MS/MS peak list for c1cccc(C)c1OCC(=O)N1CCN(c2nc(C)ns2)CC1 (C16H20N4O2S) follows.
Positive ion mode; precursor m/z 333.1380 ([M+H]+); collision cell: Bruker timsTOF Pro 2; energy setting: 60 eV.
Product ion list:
LESS ABUNDANT (5-30%): [72.9987, 77.0393 [C6H5+], 100.0095 [C3H4N2S+], 101.0172 [C3H5N2S+], 140.0286 [C5H6N3S+], 142.0444 [C5H8N3S+]]
ABUNDANT (30-100%): [91.0545 [C7H7+], 128.0283 [C4H6N3S+]]
